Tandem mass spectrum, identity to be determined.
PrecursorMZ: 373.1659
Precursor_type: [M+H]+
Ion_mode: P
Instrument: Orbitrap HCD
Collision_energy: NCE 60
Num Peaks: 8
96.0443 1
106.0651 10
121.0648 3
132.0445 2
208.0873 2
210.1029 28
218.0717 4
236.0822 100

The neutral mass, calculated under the [M+H]+ assumption, is 373.1659 - 1.0073 = 372.1586 Da.
Against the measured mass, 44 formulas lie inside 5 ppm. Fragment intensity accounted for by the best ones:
C22H20N4O2 0.0 ppm, 100%
C13H22FN8O2P -0.3 ppm, 100%
C12H18F2N10O2 +1.1 ppm, 100%
C15H17FN10O +4.1 ppm, 100%
C20H25N2O3P -4.4 ppm, 100%
Candidate C22H20N4O2 preferred (0.0 ppm, RDBE 15); candidates such as C12H18F2N10O2 achieve the same coverage only with more heteroatom kinds.
Subformula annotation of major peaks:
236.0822 C14H10N3O+, loss of C8H11NO
218.0717 C14H8N3+, loss of C8H13NO2
210.1029 C13H12N3+, loss of C9H9NO2
106.0651 C7H8N+, loss of C15H13N3O2
Interpreted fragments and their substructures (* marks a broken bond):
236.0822 *C(=O)Nc1ccccc1-c1cn2ccccc2n1
210.1029 *Nc1ccccc1-c1cn2ccccc2n1
106.0651 *NCc1ccc(*)cc1
Result: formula C22H20N4O2, SMILES COc1ccc(CNC(=O)Nc2ccccc2-c2cn3ccccc3n2)cc1
